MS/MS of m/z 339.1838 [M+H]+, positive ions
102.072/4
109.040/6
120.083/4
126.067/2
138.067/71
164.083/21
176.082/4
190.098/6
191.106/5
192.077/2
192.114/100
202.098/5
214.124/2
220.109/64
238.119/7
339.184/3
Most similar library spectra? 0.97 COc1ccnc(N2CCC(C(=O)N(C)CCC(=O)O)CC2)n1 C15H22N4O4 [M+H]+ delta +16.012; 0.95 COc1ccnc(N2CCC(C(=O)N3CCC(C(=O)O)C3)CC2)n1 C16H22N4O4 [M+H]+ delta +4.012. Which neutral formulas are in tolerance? C16H23FN4O3 (+3.3 ppm), C16H23F5N2 (-4.8 ppm), C24H22N2 (-5.2 ppm), C11H24ClFN8O (+5.8 ppm); 37 CHNOPSFCl formulas within 10 ppm. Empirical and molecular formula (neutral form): C16H23FN4O3. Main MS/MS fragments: 190.098 C10H12N3O+; 176.082 C9H10N3O+; 120.083 C5H11FNO+; 102.072 C5H9FN+. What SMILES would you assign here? COc1ccnc(N2CCC(C(=O)N3CC(F)CC3CO)CC2)n1. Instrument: Bruker timsTOF Pro 2. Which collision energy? 40 eV.
